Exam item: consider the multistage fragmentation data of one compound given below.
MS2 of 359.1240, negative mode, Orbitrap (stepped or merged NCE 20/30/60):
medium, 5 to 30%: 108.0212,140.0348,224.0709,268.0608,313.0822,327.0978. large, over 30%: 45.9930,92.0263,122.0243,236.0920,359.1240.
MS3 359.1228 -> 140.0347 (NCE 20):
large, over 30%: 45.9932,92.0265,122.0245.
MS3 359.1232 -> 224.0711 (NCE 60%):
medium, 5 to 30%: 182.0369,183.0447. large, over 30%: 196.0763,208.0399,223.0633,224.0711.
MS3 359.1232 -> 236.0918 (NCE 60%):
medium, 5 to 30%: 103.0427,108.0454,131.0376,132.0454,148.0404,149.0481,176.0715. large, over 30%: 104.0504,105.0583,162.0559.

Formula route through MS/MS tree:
C18H19N2O6- -(C4H9NO4)-> C14H10NO2-
C18H19N2O6- -(C6H5NO2)-> C12H14NO4-
ADDUCT	[M-H]-
FORMULA	C18H20N2O6
NAME	nitrendipine
SMILES	CCOC(=O)C1=C(C)NC(C)=C(C(=O)OC)C1c1cccc([N+](=O)[O-])c1
